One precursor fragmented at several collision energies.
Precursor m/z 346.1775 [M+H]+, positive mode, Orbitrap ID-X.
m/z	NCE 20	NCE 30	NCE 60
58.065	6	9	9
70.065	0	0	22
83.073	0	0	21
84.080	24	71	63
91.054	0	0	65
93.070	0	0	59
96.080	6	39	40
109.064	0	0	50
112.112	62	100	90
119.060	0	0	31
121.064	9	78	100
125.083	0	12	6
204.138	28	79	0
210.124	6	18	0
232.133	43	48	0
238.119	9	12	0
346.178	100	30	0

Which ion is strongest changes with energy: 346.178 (C18H24N3O4+) at the low end, 121.064 (C8H9O+) at the high end.
1. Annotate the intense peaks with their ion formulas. 238.119 C11H16N3O3+, 232.133 C14H18NO2+, 210.124 C10H16N3O2+, 204.138 C13H18NO+, 125.083 C7H11NO+, 121.064 C8H9O+, 119.060 C7H7N2+, 112.112 C7H14N+
2. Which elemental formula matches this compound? C18H23N3O4
3. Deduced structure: Cc1cccc(OCC(=O)N2CCCC(OCc3nc(C)no3)C2)c1
4. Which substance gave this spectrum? 1-{3-[(3-METHYL-1,2,4-OXADIAZOL-5-YL)METHOXY]PIPERIDIN-1-YL}-2-(3-METHYLPHENOXY)ETHAN-1-ONE
